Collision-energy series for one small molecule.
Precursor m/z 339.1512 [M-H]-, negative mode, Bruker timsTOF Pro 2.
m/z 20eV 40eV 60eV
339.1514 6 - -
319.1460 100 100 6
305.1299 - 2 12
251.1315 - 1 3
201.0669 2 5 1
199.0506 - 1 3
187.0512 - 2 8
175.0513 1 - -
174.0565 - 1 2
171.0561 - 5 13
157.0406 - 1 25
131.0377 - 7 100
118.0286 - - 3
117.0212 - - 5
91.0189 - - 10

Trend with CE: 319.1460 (C20H19N2O2-) dominant early, 131.0377 (C8H5NO-) dominant late.
Question: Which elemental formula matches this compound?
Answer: C20H21FN2O2
Question: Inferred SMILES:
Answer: c1cc(F)c(NC(C)=O)cc1C(=O)N1CCC(c2ccccc2C)C1
